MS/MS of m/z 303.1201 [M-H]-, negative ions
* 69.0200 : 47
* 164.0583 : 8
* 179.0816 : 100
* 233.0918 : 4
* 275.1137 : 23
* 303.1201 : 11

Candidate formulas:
C9H20F3N4O2P (-0.7 ppm), C12H20N2O7 (+1.1 ppm), C10H20ClF3N4O (-1.3 ppm), C13H16N6O3 (-3.3 ppm), C21H20S (-3.9 ppm); 21 CHNOPSFCl formulas within 5 ppm
Based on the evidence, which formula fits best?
C13H16N6O3
In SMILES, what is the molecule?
COc1ccc(NC(C)=O)cc1NC(=O)CCn1cnnn1
Instrument:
Orbitrap ID-X
CE:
20% (normalized)
